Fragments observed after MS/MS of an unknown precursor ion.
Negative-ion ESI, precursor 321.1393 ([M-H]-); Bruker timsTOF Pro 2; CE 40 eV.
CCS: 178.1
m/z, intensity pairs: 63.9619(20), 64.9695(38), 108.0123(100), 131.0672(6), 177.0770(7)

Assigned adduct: [M-H]-. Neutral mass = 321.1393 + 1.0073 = 322.1466 Da.
Elemental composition C15H22N4O2S (+0.7 ppm, RDBE 7), picked from 38 formulas within 10 ppm.
Peak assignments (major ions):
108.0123 C2H6NO2S-, loss of C13H15N3
64.9695 HO2S-, loss of C15H20N4
63.9619 O2S-, loss of C15H21N4
Substructures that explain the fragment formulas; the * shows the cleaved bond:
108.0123 *S(=O)(=O)NCC
Output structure N(CC)S(=O)(=O)C1CCN(Cc2cnc3c(C)cccn23)C1, formula C15H22N4O2S.
Any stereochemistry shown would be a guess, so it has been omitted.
